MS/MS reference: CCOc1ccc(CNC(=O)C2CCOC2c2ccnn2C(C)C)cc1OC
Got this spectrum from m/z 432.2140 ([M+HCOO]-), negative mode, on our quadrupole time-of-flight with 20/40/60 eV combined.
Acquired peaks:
107.0601	68	C6H7N2-
135.0332	89
136.0401	51
148.0388	30
149.1078	28	C9H13N2-
150.0561	144	C8H8NO2-
178.0884	26	C10H12NO2-
204.0660	31	C11H10NO3-
248.1286	212	C14H18NO3-
342.1478	36	C18H20N3O4-
358.1756	73	C19H24N3O4-
386.2091	999	C21H28N3O4-
Ion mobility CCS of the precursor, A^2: 205.8
